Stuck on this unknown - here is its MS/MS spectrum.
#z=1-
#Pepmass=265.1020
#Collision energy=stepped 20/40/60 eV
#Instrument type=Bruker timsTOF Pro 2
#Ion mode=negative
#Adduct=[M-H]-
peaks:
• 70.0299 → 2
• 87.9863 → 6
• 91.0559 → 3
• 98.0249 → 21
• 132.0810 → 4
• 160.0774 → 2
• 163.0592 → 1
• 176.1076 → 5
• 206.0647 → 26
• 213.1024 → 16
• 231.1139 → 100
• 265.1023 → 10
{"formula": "C13H18N2O2S", "groups": "amide; thioether; benzene ring", "smiles": "S(CC(N)=O)CC(=O)NC(C)c1ccc(C)cc1"}
